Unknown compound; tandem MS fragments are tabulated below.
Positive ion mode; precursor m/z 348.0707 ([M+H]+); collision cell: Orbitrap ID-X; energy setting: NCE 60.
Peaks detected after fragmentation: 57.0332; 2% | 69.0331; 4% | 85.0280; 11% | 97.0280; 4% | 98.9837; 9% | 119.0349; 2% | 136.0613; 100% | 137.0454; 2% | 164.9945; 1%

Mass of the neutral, [M+H]+ basis: 348.0707 - 1.0073 = 347.0634 Da
Formula: C10H14N5O7P, +1.0 ppm, RDBE 7 (one of 50 candidates at 5 ppm).
Identify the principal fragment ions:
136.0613 C5H6N5+, loss of C5H9O7P; protonated adenine
98.9837 H4O4P+, loss of C10H11N5O3
97.0280 C5H5O2+, loss of C5H10N5O5P
85.0280 C4H5O2+, loss of C6H10N5O5P
69.0331 C4H5O+, loss of C6H10N5O6P
The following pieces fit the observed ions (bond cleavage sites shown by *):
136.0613 *n1cnc2c(N)ncnc21
98.9837 *OP(=O)(O)O
Predicted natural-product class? Carbohydrates; Nucleosides
We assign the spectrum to 3'-Adenylic acid, formula C10H14N5O7P, SMILES Nc1ncnc2c1ncn2C1OC(CO)C(OP(=O)(O)O)C1O.
